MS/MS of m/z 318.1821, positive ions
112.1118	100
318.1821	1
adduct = [M+H]+
candidate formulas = C14H24FN3O4 (-0.8 ppm), C9H25ClFN7O2 (+1.9 ppm), C15H28NO4P (-2.4 ppm), C17H23N3O3 (+2.8 ppm); 11 CHNOPSFCl formulas within 5 ppm
formula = C17H23N3O3
fragments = 112.1118 C7H14N+
smiles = COc1ccc(-c2noc(CN3CCC(C)CC3)n2)cc1OC
instrument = Orbitrap ID-X
collision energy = NCE 20
